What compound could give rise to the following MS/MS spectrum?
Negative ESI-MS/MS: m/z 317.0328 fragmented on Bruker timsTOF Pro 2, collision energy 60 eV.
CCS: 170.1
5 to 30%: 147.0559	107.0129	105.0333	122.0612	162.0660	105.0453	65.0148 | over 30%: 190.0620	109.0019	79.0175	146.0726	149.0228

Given [M-H]-, one obtains M = 317.0328 + 1.0073 = 318.0401 Da.
85 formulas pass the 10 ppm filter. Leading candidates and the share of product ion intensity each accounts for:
C10H12Cl2N6O2 +0.6 ppm, 100%
C11H9F3N4O2S +0.8 ppm, 100%
C9H12ClN6O3P +1.2 ppm, 100%
C14H11N2O5P -1.5 ppm, 100%
C15H11ClN2O4 -2.1 ppm, 100%
Both C11H9F3N4O2S and C10H12Cl2N6O2 annotate the same product ions, yet the formula is C11H9F3N4O2S (+0.8 ppm, RDBE 8).
Sub-formulas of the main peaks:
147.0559 C8H7N2O-, loss of C3HF3N2OS
122.0612 C7H8NO-, loss of C4F3N3OS
107.0129 C6H3O2-, loss of C5H5F3N4S
105.0453 C6H5N2-, loss of C5H3F3N2O2S
105.0333 C7H5O-, loss of C4H3F3N4OS
79.0175 C5H3O-, loss of C6H5F3N4OS
65.0148 C3HN2-, loss of C8H7F3N2O2S
Possible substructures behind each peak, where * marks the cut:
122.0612 *c1coc(CC2CC2)n1
Everything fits C(=O)(Nc1nnc(C(F)(F)F)s1)c1coc(CC2CC2)n1, a C11H9F3N4O2S molecule.
